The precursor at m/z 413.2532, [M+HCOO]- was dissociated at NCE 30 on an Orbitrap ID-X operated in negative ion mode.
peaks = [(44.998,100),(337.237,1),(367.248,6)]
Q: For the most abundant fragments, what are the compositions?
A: 367.248 C21H35O5-
Q: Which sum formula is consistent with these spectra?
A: C21H36O5
Q: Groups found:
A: alcohol; steroid-type tetracycle
Q: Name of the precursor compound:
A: Cortol
Q: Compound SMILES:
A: OC1(C(O)CO)CCC2C3CCC4CC(O)CCC4(C)C3C(O)CC21C
